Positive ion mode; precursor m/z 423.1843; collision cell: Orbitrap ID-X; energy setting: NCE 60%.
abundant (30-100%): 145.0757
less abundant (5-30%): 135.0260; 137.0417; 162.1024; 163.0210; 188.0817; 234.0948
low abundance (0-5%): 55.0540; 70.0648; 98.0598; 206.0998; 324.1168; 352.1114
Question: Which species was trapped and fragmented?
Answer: [M+H]+
Question: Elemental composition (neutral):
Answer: C23H26N4O2S
Question: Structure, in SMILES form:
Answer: Cn1c(CNC(=O)C2CCc3sc(C(=O)N4CCCC4)cc3C2)nc2ccccc21
